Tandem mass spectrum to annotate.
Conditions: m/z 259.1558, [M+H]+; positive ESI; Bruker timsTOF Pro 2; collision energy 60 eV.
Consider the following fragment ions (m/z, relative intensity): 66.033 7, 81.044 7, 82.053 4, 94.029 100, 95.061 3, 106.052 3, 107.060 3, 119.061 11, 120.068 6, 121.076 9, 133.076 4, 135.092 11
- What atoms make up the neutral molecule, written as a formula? C14H18N4O
- Annotation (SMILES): CN(CC1CCc2nccn2C1)C(=O)c1cc[nH]c1
